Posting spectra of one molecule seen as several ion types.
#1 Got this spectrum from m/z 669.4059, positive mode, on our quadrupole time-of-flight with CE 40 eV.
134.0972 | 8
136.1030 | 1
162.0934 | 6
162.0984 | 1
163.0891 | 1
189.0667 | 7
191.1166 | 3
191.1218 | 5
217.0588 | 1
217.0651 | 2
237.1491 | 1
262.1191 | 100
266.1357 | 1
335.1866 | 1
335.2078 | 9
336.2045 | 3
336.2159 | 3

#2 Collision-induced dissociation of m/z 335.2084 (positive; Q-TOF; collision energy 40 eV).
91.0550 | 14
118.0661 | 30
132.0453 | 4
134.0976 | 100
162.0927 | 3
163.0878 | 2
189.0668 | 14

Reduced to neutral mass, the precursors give 334.1993 from 669.4059 as [2M+H]+; 334.2011 from 335.2084 as [M+H]+.
1. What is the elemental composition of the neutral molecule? C17H26N4O3
2. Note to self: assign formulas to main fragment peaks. from the [2M+H]+ precursor, 335.2078 C17H27N4O3+, 262.1191 C13H16N3O3+, 191.1166 C11H15N2O+, 189.0667 C10H9N2O2+, 134.0972 C9H12N+
3. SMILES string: CC(C)CNC(=O)NC(=O)CNC(C(=O)N(C)C)c1ccccc1
